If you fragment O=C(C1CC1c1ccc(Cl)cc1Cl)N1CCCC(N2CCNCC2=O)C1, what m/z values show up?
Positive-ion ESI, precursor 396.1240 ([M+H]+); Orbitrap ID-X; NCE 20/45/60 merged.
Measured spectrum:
- INTENSE (>30%): 84.0807 [C5H10N+] 178.0180 184.1446 [C9H18N3O+] 396.1238 [C19H24Cl2N3O2+]
- MODERATE (5-30%): 56.0495 [C3H6N+] 149.0153 [C9H6Cl+] 177.0104 [C10H6ClO+] 212.9872 [C10H7Cl2O+]
- FAINT (<5%): 115.0543 [C9H7+] 150.0230 [C9H7Cl+] 166.1340 [C9H16N3+] 296.0609 [C15H16Cl2NO+]
